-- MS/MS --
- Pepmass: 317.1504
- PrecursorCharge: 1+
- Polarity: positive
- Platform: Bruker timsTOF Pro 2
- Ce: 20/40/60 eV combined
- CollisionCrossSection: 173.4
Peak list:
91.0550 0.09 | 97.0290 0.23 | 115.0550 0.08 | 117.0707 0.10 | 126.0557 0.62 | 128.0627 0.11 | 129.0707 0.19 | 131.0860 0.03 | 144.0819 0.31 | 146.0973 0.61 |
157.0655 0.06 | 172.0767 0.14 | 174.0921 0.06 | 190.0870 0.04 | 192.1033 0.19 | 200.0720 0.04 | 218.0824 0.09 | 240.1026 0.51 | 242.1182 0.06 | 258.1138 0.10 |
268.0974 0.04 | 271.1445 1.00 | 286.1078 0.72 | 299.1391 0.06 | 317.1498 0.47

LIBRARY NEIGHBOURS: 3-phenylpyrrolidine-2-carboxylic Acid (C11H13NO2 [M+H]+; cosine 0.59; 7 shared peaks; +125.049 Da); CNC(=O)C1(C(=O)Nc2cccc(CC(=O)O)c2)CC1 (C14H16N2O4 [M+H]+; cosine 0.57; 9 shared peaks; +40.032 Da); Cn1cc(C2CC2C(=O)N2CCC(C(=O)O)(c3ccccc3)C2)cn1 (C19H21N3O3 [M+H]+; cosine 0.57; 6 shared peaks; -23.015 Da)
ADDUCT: [M+H]+
CANDIDATE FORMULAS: C10H20N8O2S (+0.4 ppm), C17H26ClFS (+1.1 ppm), C17H20N2O4 (+2.6 ppm), C9H24N4O6S (+4.6 ppm), C11H22F2N2O6 (-4.6 ppm); 45 CHNOPSFCl formulas within 10 ppm
FORMULA: C17H20N2O4
FRAGMENTS: 286.1078 C16H16NO4+; 271.1445 C16H19N2O2+; 240.1026 C15H14NO2+; 146.0973 C10H12N+; 126.0557 C6H8NO2+
GROUPS: carboxylic acid; amide; benzene ring; pyrrolidine
SMILES: CNC(=O)C1(C(=O)N2CCC(C(=O)O)(c3ccccc3)C2)CC1
